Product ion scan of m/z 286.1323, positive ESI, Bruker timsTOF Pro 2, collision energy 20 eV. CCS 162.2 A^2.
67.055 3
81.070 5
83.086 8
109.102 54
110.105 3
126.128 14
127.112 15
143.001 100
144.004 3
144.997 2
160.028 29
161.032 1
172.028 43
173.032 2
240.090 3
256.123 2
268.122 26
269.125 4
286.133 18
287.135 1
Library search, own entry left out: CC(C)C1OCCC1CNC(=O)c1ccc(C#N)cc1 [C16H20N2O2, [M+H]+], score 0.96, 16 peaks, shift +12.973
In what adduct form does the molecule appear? [M+H]+
What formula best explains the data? C13H20ClN3O2
Parent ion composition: C13H21ClN3O2+
Which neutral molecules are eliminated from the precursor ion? H2O (water) to 268.122
Give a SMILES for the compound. Cn1ncc(Cl)c1C(=O)NCC1CCOC(C)(C)C1
